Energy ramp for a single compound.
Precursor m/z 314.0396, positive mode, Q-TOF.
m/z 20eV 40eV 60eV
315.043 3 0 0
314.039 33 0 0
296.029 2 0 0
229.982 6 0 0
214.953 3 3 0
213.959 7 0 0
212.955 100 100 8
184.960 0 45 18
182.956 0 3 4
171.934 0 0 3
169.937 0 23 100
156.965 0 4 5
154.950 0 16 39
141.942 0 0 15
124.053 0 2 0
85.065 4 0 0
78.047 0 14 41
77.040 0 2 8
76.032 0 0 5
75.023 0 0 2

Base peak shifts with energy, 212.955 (C8H6BrO2+) first, then 169.937 (C6H3BrO+) at the top of the ramp.
ADDUCT	[M+H]+
FRAGMENTS	212.955 C8H6BrO2+, 184.960 C7H6BrO+, 169.937 C6H3BrO+, 154.950 C6H4Br+, 141.942 C5H3Br+, 78.047 C6H6+
FORMULA	C13H16BrNO3
SMILES	COc1ccc(Br)c(C(=O)NCC2CCCO2)c1
